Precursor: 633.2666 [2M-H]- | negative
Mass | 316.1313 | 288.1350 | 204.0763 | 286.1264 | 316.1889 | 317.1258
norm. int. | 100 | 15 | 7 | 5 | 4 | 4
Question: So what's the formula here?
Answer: C16H19N3O4
Question: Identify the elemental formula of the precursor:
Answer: C32H37N6O8-
Question: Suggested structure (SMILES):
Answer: O=C(CN1CCCCC(O)C1=O)Nc1ccc2c(c1)CC(=O)N2
Question: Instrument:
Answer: Bruker timsTOF Pro 2
Question: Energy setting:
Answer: 40 eV
Question: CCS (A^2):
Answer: 248.7
